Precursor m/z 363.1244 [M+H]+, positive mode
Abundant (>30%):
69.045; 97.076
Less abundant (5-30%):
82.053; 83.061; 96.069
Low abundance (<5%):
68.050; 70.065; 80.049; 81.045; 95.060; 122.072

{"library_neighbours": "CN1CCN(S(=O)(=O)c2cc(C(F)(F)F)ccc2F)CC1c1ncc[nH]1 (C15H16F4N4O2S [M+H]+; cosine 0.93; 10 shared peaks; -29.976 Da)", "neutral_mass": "362.1161", "candidate_formulas": "C15H18N6O3S (+2.8 ppm), C12H24F2N2O4S2 (+7.1 ppm), C10H23ClN4O8 (-9.2 ppm), C11H20ClN8O2P (+9.9 ppm); 113 CHNOPSFCl formulas within 10 ppm", "formula": "C15H18N6O3S", "smiles": "Cc1noc2ncc(S(=O)(=O)N3CCN(C)C(c4ncc[nH]4)C3)cc12", "instrument": "Bruker timsTOF Pro 2", "collision_energy": "60 eV", "ccs": "184.7"}
